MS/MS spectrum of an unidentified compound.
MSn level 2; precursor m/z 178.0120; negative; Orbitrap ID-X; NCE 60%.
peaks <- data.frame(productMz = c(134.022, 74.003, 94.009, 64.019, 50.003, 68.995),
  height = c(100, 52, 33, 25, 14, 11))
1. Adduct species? [M-H]-
2. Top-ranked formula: C6H4F3NO2
3. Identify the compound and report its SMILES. C(F)(F)(F)c1cc(C(=O)O)c[nH]1
